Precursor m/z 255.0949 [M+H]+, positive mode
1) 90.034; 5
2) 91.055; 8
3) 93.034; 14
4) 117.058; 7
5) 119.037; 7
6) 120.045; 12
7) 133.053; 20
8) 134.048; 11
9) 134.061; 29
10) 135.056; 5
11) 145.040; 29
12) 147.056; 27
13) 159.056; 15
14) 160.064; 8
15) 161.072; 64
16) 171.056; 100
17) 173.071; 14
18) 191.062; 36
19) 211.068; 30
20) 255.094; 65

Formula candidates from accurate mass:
C13H16FO2P (+1.7 ppm), C10H17F2O3P (-2.8 ppm), C12H12F2N2O2 (+3.7 ppm); 17 CHNOPSFCl formulas within 10 ppm
Suggest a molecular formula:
C12H12F2N2O2
Product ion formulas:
211.068 C10H9F2N2O+; 173.071 C10H9N2O+; 171.056 C10H7N2O+
Which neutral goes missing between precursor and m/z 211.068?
C2H4O
Structure, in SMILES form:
n1c(N2CCOC(C(F)F)C2)oc2ccccc12
Name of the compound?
2-[2-(difluoromethyl)morpholin-4-yl]-1,3-benzoxazole
MS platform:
Bruker timsTOF Pro 2
Energy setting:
40 eV
